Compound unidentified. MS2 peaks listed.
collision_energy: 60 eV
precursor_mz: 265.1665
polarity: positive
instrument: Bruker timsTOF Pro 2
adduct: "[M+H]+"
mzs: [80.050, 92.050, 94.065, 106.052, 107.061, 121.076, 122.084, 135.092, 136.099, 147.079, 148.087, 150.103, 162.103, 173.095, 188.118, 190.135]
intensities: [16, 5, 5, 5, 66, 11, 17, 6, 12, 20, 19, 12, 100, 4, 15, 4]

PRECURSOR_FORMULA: C13H21N4O2+
Which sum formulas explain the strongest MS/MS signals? 162.103 C9H12N3+, 148.087 C8H10N3+, 107.061 C6H7N2+
Propose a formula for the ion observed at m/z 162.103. C9H12N3+
Which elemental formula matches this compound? C13H20N4O2
Substructure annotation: amide; methoxy; aniline nitrogen; pyrrolidine; pyrimidine
Give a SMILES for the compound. CCc1cc(N2CC(OC)CC2C(N)=O)nc(C)n1
Compound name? (2S,4S)-1-(6-ethyl-2-methylpyrimidin-4-yl)-4-methoxypyrrolidine-2-carboxamide
